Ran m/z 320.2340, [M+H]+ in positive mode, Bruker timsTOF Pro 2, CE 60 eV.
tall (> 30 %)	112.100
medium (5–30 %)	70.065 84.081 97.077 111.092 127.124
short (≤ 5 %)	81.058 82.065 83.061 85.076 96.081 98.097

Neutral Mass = 319.2260
Formula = C18H29N3O2
Fragments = 127.124 C7H15N2+, 112.100 C6H12N2+, 97.077 C5H9N2+, 84.081 C5H10N+, 70.065 C4H8N+
Smiles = Cc1cccc(C)c1OCCNC(=O)CN1CCN(C)CC1C
